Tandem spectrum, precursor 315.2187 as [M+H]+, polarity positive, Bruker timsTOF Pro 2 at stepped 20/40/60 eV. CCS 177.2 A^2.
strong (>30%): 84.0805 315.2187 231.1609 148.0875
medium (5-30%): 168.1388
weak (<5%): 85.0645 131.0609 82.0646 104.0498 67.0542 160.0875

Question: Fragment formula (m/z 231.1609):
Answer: C13H19N4+
Question: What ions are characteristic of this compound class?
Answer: 84.0805 = tetrahydropyridinium (piperidine type)
Question: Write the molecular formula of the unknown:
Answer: C18H26N4O
Question: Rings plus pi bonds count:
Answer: 8
Question: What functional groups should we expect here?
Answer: amide, aniline nitrogen, nitrile, pyridine, piperidine
Question: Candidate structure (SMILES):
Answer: Cc1cc(C)c(C#N)c(NC2CCN(C(=O)CC(C)C)CC2)n1
